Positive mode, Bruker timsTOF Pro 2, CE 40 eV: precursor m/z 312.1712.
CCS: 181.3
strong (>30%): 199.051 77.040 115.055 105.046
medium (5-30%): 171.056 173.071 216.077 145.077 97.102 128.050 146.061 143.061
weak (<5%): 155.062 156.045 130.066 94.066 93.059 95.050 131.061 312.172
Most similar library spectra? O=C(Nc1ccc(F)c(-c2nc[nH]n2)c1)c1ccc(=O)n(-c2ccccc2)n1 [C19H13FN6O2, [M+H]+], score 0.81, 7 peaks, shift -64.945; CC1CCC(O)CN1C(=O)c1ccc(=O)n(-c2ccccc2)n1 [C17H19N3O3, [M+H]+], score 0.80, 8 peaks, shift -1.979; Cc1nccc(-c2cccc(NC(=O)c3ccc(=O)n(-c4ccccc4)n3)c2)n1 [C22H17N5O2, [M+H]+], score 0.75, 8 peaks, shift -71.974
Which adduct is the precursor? [M+H]+
Identify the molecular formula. C18H21N3O2
Annotated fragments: 216.077 C11H10N3O2+; 199.051 C11H7N2O2+; 173.071 C10H9N2O+; 171.056 C10H7N2O+; 77.040 C6H5+
Any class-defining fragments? 77.040 = phenyl
Q: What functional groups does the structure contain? amide, benzene ring
Structure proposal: CC1(C)C(NC(=O)c2ccc(=O)n(-c3ccccc3)n2)C1(C)C
Molecule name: 6-oxo-1-phenyl-N-(2,2,3,3-tetramethylcyclopropyl)-1,6-dihydropyridazine-3-carboxamide
